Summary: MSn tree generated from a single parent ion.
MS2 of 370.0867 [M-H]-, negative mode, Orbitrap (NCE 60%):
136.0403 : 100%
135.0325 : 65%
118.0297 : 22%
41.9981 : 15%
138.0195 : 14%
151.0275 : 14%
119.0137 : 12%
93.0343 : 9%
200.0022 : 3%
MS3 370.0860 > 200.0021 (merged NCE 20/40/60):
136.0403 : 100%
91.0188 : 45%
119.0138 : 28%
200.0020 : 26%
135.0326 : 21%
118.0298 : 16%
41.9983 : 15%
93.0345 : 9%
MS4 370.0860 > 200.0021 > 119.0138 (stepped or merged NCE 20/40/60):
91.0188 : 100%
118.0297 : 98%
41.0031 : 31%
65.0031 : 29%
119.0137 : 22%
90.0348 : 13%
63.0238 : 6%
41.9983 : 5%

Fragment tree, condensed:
C18H16N3O4S- -(C11H10N2)-> C7H6NO4S- -(H3NO2S)-> C7H3O2-
Q: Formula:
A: C18H17N3O4S
Q: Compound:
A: CD73-IN-1
Q: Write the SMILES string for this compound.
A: c1c(C2CC2)[nH]c2cc(NS(=O)(=O)c3ccc(O)c(C(N)=O)c3)ccc12
